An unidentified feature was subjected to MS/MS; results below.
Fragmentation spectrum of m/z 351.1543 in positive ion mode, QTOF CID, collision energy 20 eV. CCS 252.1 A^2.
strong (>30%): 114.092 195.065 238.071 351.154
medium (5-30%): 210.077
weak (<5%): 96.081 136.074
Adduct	[M+Na]+
Formula	C16H20N6O2
Groups	alcohol, tertiary amine, pyrrolidine, pyrazole, pyrimidine
Smiles	Cc1cc(C)nc2c(-c3noc(C4(C)CC(O)CN4C)n3)cnn12
